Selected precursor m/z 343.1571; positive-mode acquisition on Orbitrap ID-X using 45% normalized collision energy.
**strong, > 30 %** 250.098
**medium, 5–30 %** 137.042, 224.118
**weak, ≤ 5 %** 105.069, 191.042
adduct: [M+H]+
formula: C20H23ClN2O
precursor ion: C20H24ClN2O+
groups: amide, aniline nitrogen, benzene ring, piperazine, aryl chloride
smiles: Cc1cc(C)c(N2CCN(C(=O)c3ccc(Cl)cc3)CC2)c(C)c1
